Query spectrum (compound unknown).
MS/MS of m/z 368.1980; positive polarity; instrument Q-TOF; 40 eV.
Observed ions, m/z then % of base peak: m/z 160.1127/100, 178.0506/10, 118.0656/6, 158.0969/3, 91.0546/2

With [M+H]+ as the ion type, we get M = 368.1980 - 1.0073 = 367.1907.
Accurate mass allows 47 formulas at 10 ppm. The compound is C21H25N3O3 (+3.1 ppm, 11 rings plus double bonds).
Annotated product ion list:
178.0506 C9H8NO3+, loss of C12H18N2
160.1127 C11H14N+, loss of C10H12N2O3
118.0656 C8H8N+, loss of C13H18N2O3
Structural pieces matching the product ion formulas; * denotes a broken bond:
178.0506 *C(=O)c1cc(NC(C)=O)ccc1O
160.1127 *Cc1ccccc1N1CCCC1
118.0656 *c1ccccc1CN(*)C
The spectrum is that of 5-acetamido-2-hydroxy-N-methyl-N-{[2-(pyrrolidin-1-yl)phenyl]methyl}benzamide, C21H25N3O3, SMILES CC(=O)Nc1ccc(O)c(C(=O)N(C)Cc2ccccc2N2CCCC2)c1.
